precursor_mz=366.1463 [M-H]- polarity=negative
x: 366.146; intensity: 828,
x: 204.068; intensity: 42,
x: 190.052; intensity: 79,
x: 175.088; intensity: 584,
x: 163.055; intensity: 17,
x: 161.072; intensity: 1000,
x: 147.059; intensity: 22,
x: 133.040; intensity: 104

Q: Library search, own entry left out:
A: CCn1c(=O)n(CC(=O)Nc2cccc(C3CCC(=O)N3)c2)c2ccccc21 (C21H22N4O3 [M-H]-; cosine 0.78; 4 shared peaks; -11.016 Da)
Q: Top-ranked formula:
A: C20H21N3O4
Q: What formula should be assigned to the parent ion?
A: C20H20N3O4-
Q: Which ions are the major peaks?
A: 175.088 C10H11N2O-; 161.072 C9H9N2O-; 133.040 C7H5N2O-
Q: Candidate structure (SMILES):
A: c12ccccc1n(CC(=O)NCc1ccc(C(=O)OC)cc1)c(=O)n2CC
Q: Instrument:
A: Bruker timsTOF Pro 2
Q: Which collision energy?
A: 20 eV
Q: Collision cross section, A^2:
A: 193.7
